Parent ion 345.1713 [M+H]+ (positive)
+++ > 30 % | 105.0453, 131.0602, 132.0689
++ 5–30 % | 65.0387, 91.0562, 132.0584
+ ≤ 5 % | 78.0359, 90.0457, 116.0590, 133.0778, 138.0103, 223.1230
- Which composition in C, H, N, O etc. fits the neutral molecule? C21H20N4O
- Can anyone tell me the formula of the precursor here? C21H21N4O+
- Which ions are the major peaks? 132.0689 C8H8N2+, 131.0602 C8H7N2+, 105.0453 C6H5N2+
- Notable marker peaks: 91.0562 = benzyl/tropylium
- how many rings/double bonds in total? 14
- Enter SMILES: c1(CNCc2ccc(OCc3cn4ccccc4n3)cc2)cccnc1
- MS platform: Bruker timsTOF Pro 2
- Which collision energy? 60 eV
- CCS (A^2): 175.8
